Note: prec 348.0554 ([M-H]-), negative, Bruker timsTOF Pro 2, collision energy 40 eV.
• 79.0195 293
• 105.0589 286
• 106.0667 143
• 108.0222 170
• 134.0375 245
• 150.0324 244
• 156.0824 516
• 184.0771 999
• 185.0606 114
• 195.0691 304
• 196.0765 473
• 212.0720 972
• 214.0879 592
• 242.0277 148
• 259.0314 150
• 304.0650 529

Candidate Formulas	C13H17Cl2F4NO (+1.0 ppm), C9H12F5N5O2S (-1.5 ppm), C16H15NO6S (+1.9 ppm), C17H11N5O2S (-1.9 ppm), C9H19Cl2FN5O2P (-3.1 ppm); 104 CHNOPSFCl formulas within 10 ppm
Formula	C16H15NO6S
Neutral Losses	CO2 (carbon dioxide) to 304.0650
Rdbe	10
Smiles	O=C(O)c1c(C)cccc1NS(=O)(=O)c1cccc2c1OCCO2
Name	2-(2,3-dihydro-1,4-benzodioxine-5-sulfonamido)-6-methylbenzoic acid
